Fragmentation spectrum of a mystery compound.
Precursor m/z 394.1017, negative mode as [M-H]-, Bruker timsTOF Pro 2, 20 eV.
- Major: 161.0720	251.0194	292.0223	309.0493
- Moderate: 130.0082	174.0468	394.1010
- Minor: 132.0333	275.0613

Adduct [M-H]- -> M = 394.1017 + 1.0073 = 395.1090 Da
Considering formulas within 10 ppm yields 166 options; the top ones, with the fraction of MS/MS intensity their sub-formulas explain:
C14H15F2N9OS +0.4 ppm, 100%
C16H21N5O3S2 +1.0 ppm, 100%
C21H15F2N3O3 +2.1 ppm, 98%
C14H23FN3O5PS +2.5 ppm, 100%
Result: C16H21N5O3S2 (+1.0 ppm, RDBE 9). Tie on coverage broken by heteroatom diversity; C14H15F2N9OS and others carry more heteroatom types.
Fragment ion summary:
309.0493 C12H13N4O2S2-, loss of C4H7NO
292.0223 C12H10N3O2S2-, loss of C4H10N2O
Correct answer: CCOc1ccccc1Nc1nnc(SCC(=O)NC(=O)NC(C)C)s1 with formula C16H21N5O3S2
